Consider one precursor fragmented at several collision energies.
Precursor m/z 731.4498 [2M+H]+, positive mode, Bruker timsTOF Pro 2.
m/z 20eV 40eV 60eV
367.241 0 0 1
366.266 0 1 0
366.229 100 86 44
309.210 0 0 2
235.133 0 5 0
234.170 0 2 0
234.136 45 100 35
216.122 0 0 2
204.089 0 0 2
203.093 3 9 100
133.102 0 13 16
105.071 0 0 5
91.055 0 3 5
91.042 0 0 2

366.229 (C21H28N5O+) dominates at low energy and 203.093 (C10H11N4O+) at high energy.
For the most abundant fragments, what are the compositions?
366.229 C21H28N5O+, 234.136 C11H16N5O+, 203.093 C10H11N4O+, 133.102 C10H13+
Deduce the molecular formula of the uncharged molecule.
C21H27N5O
Can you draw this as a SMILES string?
Cc1nn(C)c(C)c1-c1cc(C(=O)N(C)C(c2ccccc2)C(C)C)[nH]n1
Which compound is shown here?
N,1',3',5'-tetramethyl-N-(2-methyl-1-phenylpropyl)-1H,1'H-[3,4'-bipyrazole]-5-carboxamide
